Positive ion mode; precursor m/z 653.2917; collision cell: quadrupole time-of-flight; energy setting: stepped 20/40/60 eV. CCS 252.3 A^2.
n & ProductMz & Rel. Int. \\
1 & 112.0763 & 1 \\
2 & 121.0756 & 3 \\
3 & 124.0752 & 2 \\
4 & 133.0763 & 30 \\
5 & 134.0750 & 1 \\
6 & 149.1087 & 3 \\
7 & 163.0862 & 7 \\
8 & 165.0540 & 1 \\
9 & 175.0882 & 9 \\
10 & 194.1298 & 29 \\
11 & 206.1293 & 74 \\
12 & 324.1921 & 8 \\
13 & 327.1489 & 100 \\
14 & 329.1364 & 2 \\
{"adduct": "[2M+H]+", "neutral_mass": "326.1413", "formula": "C14H22N4O3S", "fragments": "206.1293 C11H16N3O+; 194.1298 C10H16N3O+; 175.0882 C10H11N2O+; 163.0862 C9H11N2O+; 133.0763 C8H9N2+", "smiles": "CN1C(=O)CCC(CNS(=O)(=O)C2CC2)C1c1cnn(C)c1"}
